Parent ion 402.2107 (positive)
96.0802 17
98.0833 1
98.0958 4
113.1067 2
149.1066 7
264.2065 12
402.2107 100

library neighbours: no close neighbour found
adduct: [M+H]+
formula: C18H26F3N5O2
precursor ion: C18H27F3N5O2+
smiles: CN1CCN(CC#CCOC2CCN(Cc3nnc(C(F)(F)F)o3)CC2)CC1
instrument: Orbitrap ID-X
collision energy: NCE 20%
